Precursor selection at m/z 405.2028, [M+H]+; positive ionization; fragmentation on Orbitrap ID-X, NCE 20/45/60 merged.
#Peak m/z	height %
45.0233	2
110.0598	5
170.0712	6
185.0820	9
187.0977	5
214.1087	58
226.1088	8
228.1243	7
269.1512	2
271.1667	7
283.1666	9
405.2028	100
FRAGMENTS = 283.1666 C15H19N6+; 214.1087 C11H12N5+; 185.0820 C10H9N4+
FORMULA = C22H24N6O2
RDBE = 14
GROUPS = amide, aniline nitrogen, benzene ring, pyridine, piperazine
SMILES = Cc1ccnc(Nc2ccc(N3CCN(C(=O)COc4ccccc4)CC3)nn2)c1
